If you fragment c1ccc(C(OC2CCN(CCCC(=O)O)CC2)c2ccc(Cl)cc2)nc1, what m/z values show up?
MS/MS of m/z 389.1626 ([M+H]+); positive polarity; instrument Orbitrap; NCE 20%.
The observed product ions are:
167.0731 (4, C12H9N+), 170.1176 (30, C9H16NO2+), 186.1124 (4, C9H16NO3+), 202.0416 (100, C12H9ClN+), 389.1626 (13, C21H26ClN2O3+)
